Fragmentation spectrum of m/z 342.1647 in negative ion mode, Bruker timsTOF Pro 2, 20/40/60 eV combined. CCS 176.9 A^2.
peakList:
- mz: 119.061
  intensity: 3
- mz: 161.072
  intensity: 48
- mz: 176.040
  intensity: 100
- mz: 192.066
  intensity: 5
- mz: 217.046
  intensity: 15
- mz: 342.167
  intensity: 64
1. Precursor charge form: [M-H]-
2. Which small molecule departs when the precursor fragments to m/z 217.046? C8H15N
3. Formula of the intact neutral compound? C19H25N3OS
4. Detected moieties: amide; nitrile; thioether; pyridine
5. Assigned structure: Cc1nc(SCC(=O)NCCC2=CCCCC2)c(C#N)c(C)c1C
